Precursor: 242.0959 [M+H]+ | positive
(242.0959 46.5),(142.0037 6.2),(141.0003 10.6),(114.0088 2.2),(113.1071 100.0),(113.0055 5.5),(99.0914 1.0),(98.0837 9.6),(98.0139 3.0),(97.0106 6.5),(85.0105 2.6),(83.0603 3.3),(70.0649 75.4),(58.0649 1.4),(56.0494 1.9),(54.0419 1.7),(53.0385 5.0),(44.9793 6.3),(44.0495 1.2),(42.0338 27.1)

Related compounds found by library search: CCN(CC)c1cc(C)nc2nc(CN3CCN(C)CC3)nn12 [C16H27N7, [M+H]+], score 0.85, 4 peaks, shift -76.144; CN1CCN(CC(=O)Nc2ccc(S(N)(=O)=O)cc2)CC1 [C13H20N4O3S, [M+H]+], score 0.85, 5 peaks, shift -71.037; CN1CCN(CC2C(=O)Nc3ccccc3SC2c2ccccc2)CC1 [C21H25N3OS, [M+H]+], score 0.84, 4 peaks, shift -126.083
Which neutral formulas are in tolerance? C10H15N3O2S (+0.5 ppm), C5H16ClN7S (+4.1 ppm), C7H16FN3O3S (-4.2 ppm); 8 CHNOPSFCl formulas within 5 ppm
What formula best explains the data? C10H15N3O2S
Name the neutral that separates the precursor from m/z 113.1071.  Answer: C4H3NO2S
Functional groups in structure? carboxylic acid, tertiary amine, piperazine, thiazole
Top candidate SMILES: CN1CCN(Cc2nc(C(=O)O)cs2)CC1
Which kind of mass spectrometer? Orbitrap ID-X, MSn scans merged into one pseudo-MS2
Which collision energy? merged NCE 20/30/40/60
